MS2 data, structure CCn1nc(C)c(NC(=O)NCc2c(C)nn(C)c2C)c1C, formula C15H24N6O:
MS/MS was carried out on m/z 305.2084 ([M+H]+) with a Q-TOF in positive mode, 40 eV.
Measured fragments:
(111.092,13) [C6H11N2+]|(123.092,100) [C7H11N2+]|(138.067,14) [C6H8N3O+]|(166.098,55) [C8H12N3O+]
